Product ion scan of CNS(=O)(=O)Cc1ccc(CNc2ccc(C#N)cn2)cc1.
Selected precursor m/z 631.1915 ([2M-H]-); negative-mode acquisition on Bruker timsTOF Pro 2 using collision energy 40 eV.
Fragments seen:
93.997 69 CH4NO2S-
118.041 49 C6H4N3-
220.088 144 C14H10N3-
220.093 43
315.092 999 C15H15N4O2S-
Ion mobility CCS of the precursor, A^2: 245.4
